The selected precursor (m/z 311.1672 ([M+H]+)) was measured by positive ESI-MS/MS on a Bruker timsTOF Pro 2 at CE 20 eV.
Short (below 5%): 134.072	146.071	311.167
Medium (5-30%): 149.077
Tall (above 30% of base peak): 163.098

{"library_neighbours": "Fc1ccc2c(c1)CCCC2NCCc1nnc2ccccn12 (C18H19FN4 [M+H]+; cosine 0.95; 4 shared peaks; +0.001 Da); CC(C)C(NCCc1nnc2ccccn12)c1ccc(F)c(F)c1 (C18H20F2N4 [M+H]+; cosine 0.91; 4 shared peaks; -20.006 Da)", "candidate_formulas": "C15H28F2S2 (-0.4 ppm), C18H19FN4 (+1.8 ppm), C15H20F2N4O (-1.9 ppm), C15H25F3OS (+6.8 ppm), C15H23FN4S (-9.1 ppm); 28 CHNOPSFCl formulas within 10 ppm", "formula": "C18H19FN4", "smiles": "Fc1ccc2c(c1)C(NCCc1nnc3ccccn13)CCC2", "name": "7-fluoro-N-(2-{[1,2,4]triazolo[4,3-a]pyridin-3-yl}ethyl)-1,2,3,4-tetrahydronaphthalen-1-amine"}
